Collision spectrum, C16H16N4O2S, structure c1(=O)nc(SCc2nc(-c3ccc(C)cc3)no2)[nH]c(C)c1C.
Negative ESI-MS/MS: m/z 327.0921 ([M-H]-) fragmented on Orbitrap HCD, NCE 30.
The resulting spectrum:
[41.998, 14] "CNO-"
[57.975, 8]
[148.050, 2]
[155.027, 16] "C6H7N2OS-"
[167.027, 100] "C7H7N2OS-"
[168.035, 8] "C7H8N2OS-"
